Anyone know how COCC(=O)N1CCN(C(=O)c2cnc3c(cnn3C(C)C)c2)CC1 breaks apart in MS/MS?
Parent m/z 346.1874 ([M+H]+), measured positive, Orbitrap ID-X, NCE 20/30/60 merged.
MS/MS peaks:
Strong, over 30% at m/z 146.035 [C7H4N3O+]	188.082 [C10H10N3O+].
Medium, 5 to 30% at m/z 136.050.
Weak, up to 5% at m/z 91.054	118.040 [C6H4N3+]	148.050 [C7H6N3O+]	268.153	346.188 [C17H24N5O3+].
